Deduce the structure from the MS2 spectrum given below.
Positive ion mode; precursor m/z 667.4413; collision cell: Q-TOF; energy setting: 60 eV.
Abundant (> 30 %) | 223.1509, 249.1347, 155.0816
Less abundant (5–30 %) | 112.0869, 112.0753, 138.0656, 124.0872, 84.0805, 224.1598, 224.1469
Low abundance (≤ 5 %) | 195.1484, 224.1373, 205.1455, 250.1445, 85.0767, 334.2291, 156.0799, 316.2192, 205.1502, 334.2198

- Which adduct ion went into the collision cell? [2M+H]+
- Assigned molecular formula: C17H27N5O2
- SMILES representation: CCc1cc(NC(=O)C2CCCN(C(=O)NC3CCCC3)C2)[nH]n1
